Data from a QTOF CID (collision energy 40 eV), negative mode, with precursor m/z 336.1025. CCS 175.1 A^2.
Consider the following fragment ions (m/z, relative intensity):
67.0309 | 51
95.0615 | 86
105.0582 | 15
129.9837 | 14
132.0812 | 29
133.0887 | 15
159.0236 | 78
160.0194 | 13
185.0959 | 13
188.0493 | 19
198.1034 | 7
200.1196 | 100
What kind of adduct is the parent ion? [M-H]-
Calculate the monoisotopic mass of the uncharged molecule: 337.1096
Best-matching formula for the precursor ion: C15H18N3O4S-
Which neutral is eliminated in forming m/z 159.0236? C10H11NO2
What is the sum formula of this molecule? C15H19N3O4S
Which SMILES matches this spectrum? CCn1nccc1S(=O)(=O)N(C)c1cccc(CCC(=O)O)c1
